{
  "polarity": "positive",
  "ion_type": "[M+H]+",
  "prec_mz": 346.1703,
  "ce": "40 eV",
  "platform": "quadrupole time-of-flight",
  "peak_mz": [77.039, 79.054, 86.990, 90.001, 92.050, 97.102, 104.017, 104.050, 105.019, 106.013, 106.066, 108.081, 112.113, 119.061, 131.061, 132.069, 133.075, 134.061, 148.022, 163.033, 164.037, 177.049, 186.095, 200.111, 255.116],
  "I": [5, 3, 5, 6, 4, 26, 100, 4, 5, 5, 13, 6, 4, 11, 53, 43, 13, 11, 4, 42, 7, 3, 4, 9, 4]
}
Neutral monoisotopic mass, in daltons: 345.1623
Deduce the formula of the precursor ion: C17H24N5OS+
What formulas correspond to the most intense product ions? 106.066 C7H8N+; 104.017 C3H6NOS+; 97.102 C7H13+
Can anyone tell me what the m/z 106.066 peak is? C7H8N+
Loss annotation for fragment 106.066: C10H16N4OS
Which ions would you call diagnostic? 77.039 = phenyl
What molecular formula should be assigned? C17H23N5OS
Unsaturation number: 9
Functional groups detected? amide; thioether; benzene ring
What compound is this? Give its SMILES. C(SCc1nnnn1-c1ccccc1)C(=O)NC1CCCCC1C
